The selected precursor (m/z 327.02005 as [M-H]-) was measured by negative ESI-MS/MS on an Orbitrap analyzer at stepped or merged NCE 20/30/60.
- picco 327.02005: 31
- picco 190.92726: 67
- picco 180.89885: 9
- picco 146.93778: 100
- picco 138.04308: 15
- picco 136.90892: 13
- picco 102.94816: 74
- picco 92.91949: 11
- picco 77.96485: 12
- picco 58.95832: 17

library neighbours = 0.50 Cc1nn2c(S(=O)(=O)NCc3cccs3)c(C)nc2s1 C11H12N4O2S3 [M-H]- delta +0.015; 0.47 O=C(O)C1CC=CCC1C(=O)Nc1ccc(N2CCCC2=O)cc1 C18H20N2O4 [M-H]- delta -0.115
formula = C13H13ClN2O4S
fragments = 138.04308 C6H6N2O2-, 77.96485 NO2S-
smiles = CC1=NS(=O)(=O)N(C)C=C1C(=O)OCc1ccccc1Cl
name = 2-CHLOROBENZYL 2,5-DIMETHYL-2H-1,2,6-THIADIAZINE-4-CARBOXYLATE 1,1-DIOXIDE
